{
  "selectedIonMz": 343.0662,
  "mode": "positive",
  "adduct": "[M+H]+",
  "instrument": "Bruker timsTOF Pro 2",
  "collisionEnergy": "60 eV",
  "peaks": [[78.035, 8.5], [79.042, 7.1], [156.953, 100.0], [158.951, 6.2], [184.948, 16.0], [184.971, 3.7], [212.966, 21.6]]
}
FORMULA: C14H19BrN2O3
GROUPS: ester, amide, pyridine, aryl bromide
SMILES: CCOC(=O)CN(C(=O)c1ccncc1Br)C(C)(C)C
